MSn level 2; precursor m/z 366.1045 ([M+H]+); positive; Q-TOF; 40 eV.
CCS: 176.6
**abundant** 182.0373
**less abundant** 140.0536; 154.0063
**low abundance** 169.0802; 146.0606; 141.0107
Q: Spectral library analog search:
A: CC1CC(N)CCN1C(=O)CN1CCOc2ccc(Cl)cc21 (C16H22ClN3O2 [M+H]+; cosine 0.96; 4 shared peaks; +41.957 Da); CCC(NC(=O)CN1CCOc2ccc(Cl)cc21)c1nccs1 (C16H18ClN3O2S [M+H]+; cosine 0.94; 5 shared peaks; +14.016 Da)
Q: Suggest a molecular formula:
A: C17H20ClN3O2S
Q: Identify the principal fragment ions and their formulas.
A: 182.0373 C9H9ClNO+; 140.0536 C7H10NS+
Q: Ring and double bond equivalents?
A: 9
Q: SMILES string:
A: C(NC(=O)CN1CCOc2ccc(Cl)cc21)C(C)c1ncc(C)s1
